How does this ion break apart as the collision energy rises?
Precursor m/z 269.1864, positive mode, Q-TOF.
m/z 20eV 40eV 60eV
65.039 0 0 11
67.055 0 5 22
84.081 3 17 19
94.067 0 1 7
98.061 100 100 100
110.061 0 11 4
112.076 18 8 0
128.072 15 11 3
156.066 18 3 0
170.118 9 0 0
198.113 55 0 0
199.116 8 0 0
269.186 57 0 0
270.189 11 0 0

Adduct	[M+H]+
Fragments	198.113 C10H16NO3+; 156.066 C7H10NO3+; 128.072 C6H10NO2+; 112.076 C6H10NO+; 110.061 C6H8NO+; 98.061 C5H8NO+; 84.081 C5H10N+; 67.055 C5H7+
Formula	C14H24N2O3
Smiles	CC(C)OC(=O)C1CCN(C(=O)N2CCCC2)CC1
